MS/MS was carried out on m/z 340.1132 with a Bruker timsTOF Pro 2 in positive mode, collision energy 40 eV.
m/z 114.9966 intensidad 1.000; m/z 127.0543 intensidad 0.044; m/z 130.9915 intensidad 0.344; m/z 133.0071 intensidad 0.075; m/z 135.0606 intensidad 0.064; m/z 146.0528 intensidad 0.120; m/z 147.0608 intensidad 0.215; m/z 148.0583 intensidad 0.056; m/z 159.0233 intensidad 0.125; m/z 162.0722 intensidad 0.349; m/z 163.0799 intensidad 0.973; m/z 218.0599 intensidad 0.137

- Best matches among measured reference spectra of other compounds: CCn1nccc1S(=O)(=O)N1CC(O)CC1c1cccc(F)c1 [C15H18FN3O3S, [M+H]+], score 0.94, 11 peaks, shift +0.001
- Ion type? [M+H]+
- Elemental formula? C15H18FN3O3S
- Annotate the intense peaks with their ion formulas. 162.0722 C10H9FN+, 147.0608 C10H8F+, 146.0528 C10H7F+, 135.0606 C9H8F+, 133.0071 C3H5N2O2S+, 130.9915 C3H3N2O2S+, 127.0543 C10H7+, 114.9966 C3H3N2OS+
- Enter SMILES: CCn1nccc1S(=O)(=O)N1CC(O)CC1c1ccc(F)cc1
